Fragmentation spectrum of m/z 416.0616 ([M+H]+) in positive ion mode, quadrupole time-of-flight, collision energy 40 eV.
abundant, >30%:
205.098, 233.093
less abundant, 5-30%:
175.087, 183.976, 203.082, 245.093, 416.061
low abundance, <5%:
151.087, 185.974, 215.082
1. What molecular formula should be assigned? C19H18BrN3O3
2. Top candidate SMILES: c12cc(NC(=O)C3CC(=O)N(c4cccc(Br)c4)C3)cnc1CCOC2
